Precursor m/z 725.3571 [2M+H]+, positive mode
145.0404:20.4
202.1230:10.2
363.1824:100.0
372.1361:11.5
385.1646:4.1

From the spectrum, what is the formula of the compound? C21H22N4O2. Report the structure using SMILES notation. CCCOc1ccc2[nH]cc(CCNC(=O)c3cncc4[nH]ccc34)c2c1. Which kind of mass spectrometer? Bruker timsTOF Pro 2. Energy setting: 20/40/60 eV combined. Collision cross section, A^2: 264.0.
